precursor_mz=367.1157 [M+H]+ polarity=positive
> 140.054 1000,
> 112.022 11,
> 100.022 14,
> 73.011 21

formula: C17H22N2O3S2
precursor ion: C17H23N2O3S2+
smiles: Cc1csc(C(C)(C)NS(=O)(=O)c2cccc3c2OC(C)(C)C3)n1
instrument: Bruker timsTOF Pro 2
collision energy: 40 eV
ccs: 181.6
